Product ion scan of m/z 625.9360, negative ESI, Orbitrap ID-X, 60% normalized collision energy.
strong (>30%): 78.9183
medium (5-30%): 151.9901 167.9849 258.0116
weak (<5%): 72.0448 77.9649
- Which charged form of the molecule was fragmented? [M-H]-
- what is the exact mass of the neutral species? 626.9433
- Formula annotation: C24H17BrCl2FN3O5S
- Which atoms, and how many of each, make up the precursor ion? C24H16BrCl2FN3O5S-
- Which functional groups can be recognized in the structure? amide; nitrile; sulfonamide; benzene ring; aryl fluoride; aryl chloride; aryl bromide
- Structure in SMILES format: CCC(=O)NS(=O)(=O)c1ccc(NC(=O)Cc2ccc(Br)c(Oc3cc(Cl)cc(C#N)c3)c2F)c(Cl)c1
- Exam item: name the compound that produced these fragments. Elsulfavirine
